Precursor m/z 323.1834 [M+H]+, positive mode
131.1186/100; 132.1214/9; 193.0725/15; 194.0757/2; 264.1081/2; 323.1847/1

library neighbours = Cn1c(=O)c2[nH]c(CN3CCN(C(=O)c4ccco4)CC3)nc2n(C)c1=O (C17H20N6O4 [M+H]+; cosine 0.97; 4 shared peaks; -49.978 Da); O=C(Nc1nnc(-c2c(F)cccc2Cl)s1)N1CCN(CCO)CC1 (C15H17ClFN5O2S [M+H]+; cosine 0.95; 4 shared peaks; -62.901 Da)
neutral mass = 322.1753
formula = C14H22N6O3
groups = amide, tertiary amine, imidazole, pyrimidine
smiles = CC(C)NC(=O)CN(C)Cc1nc2c(=O)n(C)c(=O)n(C)c2[nH]1
name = 2-{[(1,3-dimethyl-2,6-dioxo-2,3,6,9-tetrahydro-1H-purin-8-yl)methyl](methyl)amino}-N-(propan-2-yl)acetamide
instrument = Bruker timsTOF Pro 2
collision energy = 20 eV
ccs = 180.1
